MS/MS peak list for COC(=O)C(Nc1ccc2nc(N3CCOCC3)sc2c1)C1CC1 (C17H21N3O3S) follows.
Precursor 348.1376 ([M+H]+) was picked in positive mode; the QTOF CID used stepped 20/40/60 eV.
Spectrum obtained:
(150.025, 8) [C7H6N2S+], (177.037, 25), (178.044, 7) [C8H8N3S+], (189.037, 9), (190.044, 9) [C9H8N3S+], (191.052, 10), (235.078, 38), (348.139, 100) [C17H22N3O3S+]
CCS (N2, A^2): 189.4
